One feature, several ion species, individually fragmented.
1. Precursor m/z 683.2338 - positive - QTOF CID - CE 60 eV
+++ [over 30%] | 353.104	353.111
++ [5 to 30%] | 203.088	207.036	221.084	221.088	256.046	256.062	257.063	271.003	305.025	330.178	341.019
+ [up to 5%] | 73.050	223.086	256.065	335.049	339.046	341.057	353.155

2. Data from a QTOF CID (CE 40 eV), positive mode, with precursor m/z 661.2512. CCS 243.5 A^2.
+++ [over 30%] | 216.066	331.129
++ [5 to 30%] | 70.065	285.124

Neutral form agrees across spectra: 330.1223 from 683.2338 as [2M+Na]+; 330.1220 from 661.2512 as [2M+H]+.
Question: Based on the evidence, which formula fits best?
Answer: C17H18N2O5
Question: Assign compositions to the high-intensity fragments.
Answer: from the [2M+Na]+ precursor, 353.111 C17H18N2NaO5+, 256.062 C14H10NO4+, 223.086 C14H11N2O+
Question: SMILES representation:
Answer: O=C1CC(Cc2ccc(C(=O)N3CCCC3C(=O)O)cc2)C(=O)N1
